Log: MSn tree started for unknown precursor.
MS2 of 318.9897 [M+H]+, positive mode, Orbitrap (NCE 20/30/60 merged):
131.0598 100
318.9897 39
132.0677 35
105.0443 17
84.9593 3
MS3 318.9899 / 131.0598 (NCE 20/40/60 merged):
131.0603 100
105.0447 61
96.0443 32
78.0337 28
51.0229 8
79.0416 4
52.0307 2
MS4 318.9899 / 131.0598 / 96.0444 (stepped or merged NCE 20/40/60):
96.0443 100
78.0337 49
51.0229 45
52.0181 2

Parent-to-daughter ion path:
C14H12BrN2S+, minus C6H5BrS gives C8H7N2+
FORMULA: C14H11BrN2S
SMILES: c1ccc2nc(CSc3ccc(Br)cc3)cn2c1
